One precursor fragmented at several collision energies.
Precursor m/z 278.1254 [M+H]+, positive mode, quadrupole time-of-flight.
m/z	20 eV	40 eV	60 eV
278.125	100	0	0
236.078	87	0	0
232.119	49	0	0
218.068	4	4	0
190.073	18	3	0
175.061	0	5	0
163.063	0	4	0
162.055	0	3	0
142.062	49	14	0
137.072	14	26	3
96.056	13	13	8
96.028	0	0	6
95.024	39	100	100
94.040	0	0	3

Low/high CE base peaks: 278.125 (C12H16N5O3+) / 95.024 (C4H3N2O+).
Fragments	236.078 C9H10N5O3+, 232.119 C11H14N5O+, 190.073 C8H8N5O+, 142.062 C5H8N3O2+, 137.072 C7H9N2O+, 96.056 C4H6N3+, 95.024 C4H3N2O+
Formula	C12H15N5O3
Smiles	CCCn1nccc1C(=O)Nc1cnn(CC(=O)O)c1
